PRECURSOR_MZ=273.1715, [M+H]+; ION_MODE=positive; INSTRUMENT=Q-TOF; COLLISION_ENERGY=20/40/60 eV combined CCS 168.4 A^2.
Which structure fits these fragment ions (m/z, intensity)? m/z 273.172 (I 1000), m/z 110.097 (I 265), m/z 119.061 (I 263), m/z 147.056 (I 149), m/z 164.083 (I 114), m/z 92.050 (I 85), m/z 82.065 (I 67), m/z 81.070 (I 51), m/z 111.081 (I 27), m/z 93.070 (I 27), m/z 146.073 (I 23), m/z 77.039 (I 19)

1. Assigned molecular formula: C15H20N4O
2. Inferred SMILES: O=C(NC12CCCC1NCC2)c1ccnc2c1CCN2
